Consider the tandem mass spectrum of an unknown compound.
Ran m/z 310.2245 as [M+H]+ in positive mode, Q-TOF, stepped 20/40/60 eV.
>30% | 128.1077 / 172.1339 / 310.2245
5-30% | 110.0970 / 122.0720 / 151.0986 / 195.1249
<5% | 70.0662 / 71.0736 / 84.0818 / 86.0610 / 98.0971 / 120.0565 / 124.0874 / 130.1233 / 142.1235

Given [M+H]+, one obtains M = 310.2245 - 1.0073 = 309.2172 Da.
At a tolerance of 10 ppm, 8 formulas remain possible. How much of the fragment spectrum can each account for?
C12H28FN5O3 -1.3 ppm, 93%
C15H27N5O2 +2.4 ppm, 100%
C13H32N3O3P -2.9 ppm, 77%
C15H27N5O2 accounts for the largest share of fragment intensity and is selected (+2.4 ppm, RDBE 5).
Identify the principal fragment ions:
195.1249 C9H15N4O+, loss of C6H13NO
172.1339 C9H18NO2+, loss of C6H10N4
151.0986 C7H11N4+, loss of C8H17NO2
128.1077 C7H14NO+, loss of C8H14N4O
124.0874 C6H10N3+, loss of C9H18N2O2
122.0720 C6H8N3+, loss of C9H20N2O2
110.0970 C7H12N+, loss of C8H16N4O2
Here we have 1-(2,6-dimethylmorpholin-4-yl)-3-({5H,6H,7H,8H-[1,2,4]triazolo[1,5-a]pyridin-6-yl}amino)propan-2-ol, C15H27N5O2, whose SMILES is CC1CN(CC(O)CNC2CCc3ncnn3C2)CC(C)O1.
